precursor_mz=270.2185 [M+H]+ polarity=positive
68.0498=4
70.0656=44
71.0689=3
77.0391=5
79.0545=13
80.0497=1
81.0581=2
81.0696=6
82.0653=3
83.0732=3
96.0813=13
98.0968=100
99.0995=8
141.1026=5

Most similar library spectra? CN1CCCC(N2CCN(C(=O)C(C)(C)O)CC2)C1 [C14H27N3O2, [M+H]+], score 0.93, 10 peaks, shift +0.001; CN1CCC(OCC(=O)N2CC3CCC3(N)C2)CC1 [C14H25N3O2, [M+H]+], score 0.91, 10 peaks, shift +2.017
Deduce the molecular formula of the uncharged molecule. C14H27N3O2
Precursor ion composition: C14H28N3O2+
Double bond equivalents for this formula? 3
Q: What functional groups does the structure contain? methoxy, tertiary amine, urea, piperidine
Tentative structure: C1CC(NC(=O)NCC2(CCOC)CC2)CN(C)C1
MS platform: Bruker timsTOF Pro 2
Collision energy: 60 eV
CCS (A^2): 165.3
